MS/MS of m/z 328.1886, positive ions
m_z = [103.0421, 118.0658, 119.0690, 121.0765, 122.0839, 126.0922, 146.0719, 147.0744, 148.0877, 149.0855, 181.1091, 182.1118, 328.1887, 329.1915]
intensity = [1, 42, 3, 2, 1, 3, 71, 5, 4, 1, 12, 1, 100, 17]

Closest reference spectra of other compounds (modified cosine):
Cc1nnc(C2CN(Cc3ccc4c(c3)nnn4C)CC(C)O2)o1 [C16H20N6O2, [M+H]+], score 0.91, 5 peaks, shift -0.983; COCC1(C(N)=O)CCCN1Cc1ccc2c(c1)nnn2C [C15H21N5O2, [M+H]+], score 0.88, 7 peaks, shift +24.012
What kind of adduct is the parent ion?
[M+H]+
MONOISOTOPIC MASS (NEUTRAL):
327.1808
Formulas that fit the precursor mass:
C16H21N7O (+1.7 ppm), C16H29N3S2 (+3.2 ppm), C15H26ClN5O (-3.9 ppm), C18H27F2NS (-5.8 ppm), C18H30ClNS (+7.9 ppm); 32 CHNOPSFCl formulas within 10 ppm
Which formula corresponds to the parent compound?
C16H21N7O
Identify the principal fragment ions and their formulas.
181.1091 C8H13N4O+; 148.0877 C8H10N3+; 146.0719 C8H8N3+
Rings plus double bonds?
10
Which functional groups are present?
methoxy; tertiary amine; benzene ring; pyrrolidine
Identify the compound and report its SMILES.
COC1CN(Cc2ccc3c(c2)nnn3C)CC1c1cn(C)nn1
Which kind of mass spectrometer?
Bruker timsTOF Pro 2
CE:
20 eV
Collision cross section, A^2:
182.3
